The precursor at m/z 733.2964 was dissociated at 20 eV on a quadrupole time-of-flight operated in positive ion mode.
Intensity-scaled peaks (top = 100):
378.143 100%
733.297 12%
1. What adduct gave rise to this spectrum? [2M+Na]+
2. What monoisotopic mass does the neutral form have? 355.1532
3. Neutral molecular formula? C19H21N3O4
